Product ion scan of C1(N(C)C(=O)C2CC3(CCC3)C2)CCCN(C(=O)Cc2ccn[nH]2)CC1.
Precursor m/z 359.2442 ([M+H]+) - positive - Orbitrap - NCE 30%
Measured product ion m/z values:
95.085 10 C7H11+
98.096 35 C6H12N+
129.139 3 C7H17N2+
140.082 2 C6H10N3O+
206.129 29 C11H16N3O+
219.161 3 C12H19N4+
237.171 100 C12H21N4O+
251.212 12 C15H27N2O+
359.244 10 C20H31N4O2+
